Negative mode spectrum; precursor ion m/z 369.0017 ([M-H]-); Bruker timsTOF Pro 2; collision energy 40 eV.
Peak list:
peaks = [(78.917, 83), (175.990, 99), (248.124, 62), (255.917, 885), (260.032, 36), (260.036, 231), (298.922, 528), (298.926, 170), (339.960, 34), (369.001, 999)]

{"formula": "C15H16BrClN2O2", "rdbe": "8", "smiles": "CCC(C)(C)NC(=O)c1c[nH]c2c(Cl)cc(Br)cc2c1=O"}
